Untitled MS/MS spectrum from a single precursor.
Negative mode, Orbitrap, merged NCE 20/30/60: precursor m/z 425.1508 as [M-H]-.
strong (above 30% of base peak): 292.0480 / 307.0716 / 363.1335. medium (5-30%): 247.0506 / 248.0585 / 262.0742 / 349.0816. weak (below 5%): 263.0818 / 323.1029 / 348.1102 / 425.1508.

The [M-H]- assignment implies a neutral mass of 425.1508 + 1.0073 = 426.1581 Da.
formula_candidates=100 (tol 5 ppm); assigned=C23H23FN2O5; error=-2.4 ppm; rdbe=13
Fragments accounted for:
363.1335 C21H19N2O4-, loss of C2H3FO
349.0816 C19H13N2O5-, loss of C4H9F
348.1102 C20H16N2O4-, loss of C3H6FO
307.0716 C17H11N2O4-, loss of C6H11FO
263.0818 C16H11N2O2-, loss of C7H11FO3
Pieces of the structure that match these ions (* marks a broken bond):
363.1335 *c1ccc(C(=O)OC(C)(C)C)cc1NC(=O)c1cn(*)c2ccc(OC)cc12
349.0816 *OC(=O)c1ccc(*)c(NC(=O)c2cn(C(C)=O)c3ccc(OC)cc23)c1
The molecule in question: CBP/p300-IN-1 (C23H23FN2O5), SMILES COc1ccc2c(c1)c(C(=O)Nc1cc(C(=O)OC(C)(C)C)ccc1F)cn2C(C)=O.
